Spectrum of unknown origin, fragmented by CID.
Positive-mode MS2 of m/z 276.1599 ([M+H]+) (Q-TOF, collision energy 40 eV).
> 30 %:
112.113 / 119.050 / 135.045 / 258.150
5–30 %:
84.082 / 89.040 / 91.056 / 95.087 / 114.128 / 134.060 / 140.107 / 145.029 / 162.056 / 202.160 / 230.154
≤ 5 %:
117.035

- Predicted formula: C16H21NO3
- Structure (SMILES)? CC1(C)CCCN(C(=O)Cc2cccc(C(=O)O)c2)C1
- Compound: 3-[2-(3,3-dimethylpiperidin-1-yl)-2-oxoethyl]benzoic acid
